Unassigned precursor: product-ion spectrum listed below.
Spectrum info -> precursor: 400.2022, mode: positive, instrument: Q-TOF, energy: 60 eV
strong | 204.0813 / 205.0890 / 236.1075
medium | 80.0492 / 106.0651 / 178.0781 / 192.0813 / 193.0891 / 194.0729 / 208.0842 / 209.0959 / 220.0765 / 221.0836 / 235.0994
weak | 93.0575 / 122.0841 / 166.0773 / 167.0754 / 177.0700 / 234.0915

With [M+H]+ as the ion type, we get M = 400.2022 - 1.0073 = 399.1949.
Mass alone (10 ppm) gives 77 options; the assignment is C25H25N3O2, error +0.6 ppm, RDBE 15.
What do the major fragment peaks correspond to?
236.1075 C16H14NO+, loss of C9H12N2O
221.0836 C15H11NO+, loss of C10H15N2O
220.0765 C15H10NO+, loss of C10H16N2O
205.0890 C15H11N+, loss of C10H15N2O2
204.0813 C15H10N+, loss of C10H16N2O2
193.0891 C14H11N+, loss of C11H15N2O2
192.0813 C14H10N+, loss of C11H16N2O2
For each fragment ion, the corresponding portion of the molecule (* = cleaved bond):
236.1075 *Cc1c(-c2ccc(OC)cc2)[nH]c2ccccc12
221.0836 *c1c(-c2ccc(OC)cc2)[nH]c2ccccc12
220.0765 *c1c(-c2ccc(OC)cc2)[nH]c2ccccc12
205.0890 *Cc1c(-c2ccc(*)cc2)[nH]c2ccccc12
The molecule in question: 3-[2-(4-methoxyphenyl)-1H-indol-3-yl]-N-[1-(pyridin-4-yl)ethyl]propanamide (C25H25N3O2), SMILES COc1ccc(-c2[nH]c3ccccc3c2CCC(=O)NC(C)c2ccncc2)cc1.
